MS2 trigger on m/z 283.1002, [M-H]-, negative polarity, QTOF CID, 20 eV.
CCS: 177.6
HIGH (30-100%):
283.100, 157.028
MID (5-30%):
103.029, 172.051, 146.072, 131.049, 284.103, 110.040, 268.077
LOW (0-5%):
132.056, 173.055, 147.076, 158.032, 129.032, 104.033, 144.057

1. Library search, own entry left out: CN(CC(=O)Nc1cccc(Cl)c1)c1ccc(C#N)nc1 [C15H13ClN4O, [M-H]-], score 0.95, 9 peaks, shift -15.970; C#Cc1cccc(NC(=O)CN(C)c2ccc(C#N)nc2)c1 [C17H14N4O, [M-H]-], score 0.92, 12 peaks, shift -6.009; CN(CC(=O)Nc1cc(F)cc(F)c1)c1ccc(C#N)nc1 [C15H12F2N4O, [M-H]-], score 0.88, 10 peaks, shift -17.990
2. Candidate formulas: C9H21ClN4O2S (+0.4 ppm), C15H13FN4O (+0.5 ppm), C8H10F2N10 (+5.9 ppm); 32 CHNOPSFCl formulas within 10 ppm
3. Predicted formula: C15H13FN4O
4. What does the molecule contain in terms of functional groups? amide, nitrile, benzene ring, pyridine, aryl fluoride
5. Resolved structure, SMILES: CN(CC(=O)Nc1cccc(F)c1)c1ccc(C#N)nc1
